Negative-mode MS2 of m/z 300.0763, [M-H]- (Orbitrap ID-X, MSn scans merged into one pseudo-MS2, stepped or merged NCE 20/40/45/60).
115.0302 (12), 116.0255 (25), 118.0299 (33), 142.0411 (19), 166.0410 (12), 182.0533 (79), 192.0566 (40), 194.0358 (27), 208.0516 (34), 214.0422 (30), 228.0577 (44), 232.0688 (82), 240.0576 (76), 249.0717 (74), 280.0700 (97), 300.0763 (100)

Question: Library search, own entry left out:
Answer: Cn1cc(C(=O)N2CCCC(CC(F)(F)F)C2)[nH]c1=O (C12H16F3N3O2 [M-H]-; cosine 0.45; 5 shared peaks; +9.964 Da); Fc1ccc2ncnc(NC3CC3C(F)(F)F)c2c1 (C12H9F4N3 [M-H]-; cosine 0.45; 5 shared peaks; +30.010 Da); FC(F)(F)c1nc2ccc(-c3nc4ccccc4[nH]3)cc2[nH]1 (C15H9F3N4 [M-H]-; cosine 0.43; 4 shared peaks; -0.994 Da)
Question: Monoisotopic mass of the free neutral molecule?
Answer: 301.0838
Question: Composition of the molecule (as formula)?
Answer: C13H11F4N3O
Question: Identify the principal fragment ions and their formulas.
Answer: 280.0700 C13H9F3N3O-; 249.0717 C12H9F2N3O-; 240.0576 C13H7FN3O-; 232.0688 C12H8F2N3-; 228.0577 C12H7FN3O-; 208.0516 C12H6N3O-; 192.0566 C12H6N3-; 118.0299 C7H4NO-
Question: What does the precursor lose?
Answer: FH (hydrogen fluoride) to 280.0700
Question: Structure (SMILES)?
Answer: c1(Nc2ccc(OC(F)F)cc2)cc(C(F)F)nc(C)n1
